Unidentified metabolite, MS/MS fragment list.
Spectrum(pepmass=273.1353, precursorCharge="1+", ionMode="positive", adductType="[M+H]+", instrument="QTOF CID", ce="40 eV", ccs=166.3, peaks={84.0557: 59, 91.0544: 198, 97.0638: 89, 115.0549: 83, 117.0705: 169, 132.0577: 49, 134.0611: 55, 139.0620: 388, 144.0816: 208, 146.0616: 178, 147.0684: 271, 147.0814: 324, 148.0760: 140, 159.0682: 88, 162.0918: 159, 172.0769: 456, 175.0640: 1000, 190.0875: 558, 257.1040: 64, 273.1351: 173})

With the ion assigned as [M+H]+, the free molecule has mass 273.1353 - 1.0073 = 272.1280.
The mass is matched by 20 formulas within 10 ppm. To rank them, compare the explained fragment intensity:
C14H16N4O2 +2.6 ppm, 96%
C11H17FN4O3 -1.6 ppm, 70%
C12H21N2O3P -3.5 ppm, 56%
C9H19F3N4S -0.8 ppm, 42%
Fragment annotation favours C14H16N4O2, with a +2.6 ppm error and RDBE of 9.
Identify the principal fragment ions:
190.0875 C11H12NO2+, loss of C3H5N3
172.0769 C11H10NO+, loss of C3H7N3O
147.0814 C10H11O+, loss of C4H6N4O
147.0684 C7H7N4+, loss of C7H10O2
144.0816 C10H10N+, loss of C4H7N3O2
139.0620 C5H7N4O+, loss of C9H10O
91.0544 C7H7+, loss of C7H10N4O2; benzyl/tropylium
Substructures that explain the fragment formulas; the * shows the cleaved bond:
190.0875 *C(=O)N1CCc2c(cccc2OC)C1
147.0814 *CCc1c(C*)cccc1OC
Our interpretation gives 5-methoxy-2-(1-methyl-1H-1,2,3-triazole-5-carbonyl)-1,2,3,4-tetrahydroisoquinoline (C14H16N4O2): c1(OC)cccc2c1CCN(C(=O)c1cnnn1C)C2
